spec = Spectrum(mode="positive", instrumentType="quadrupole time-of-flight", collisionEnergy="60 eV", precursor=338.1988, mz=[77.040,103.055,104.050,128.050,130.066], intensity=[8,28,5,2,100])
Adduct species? [M+H]+. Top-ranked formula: C19H23N5O. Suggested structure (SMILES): Cc1cc(CN2CCC(C3CC3)C2c2n[nH]c(=O)n2C)ccc1C#N.
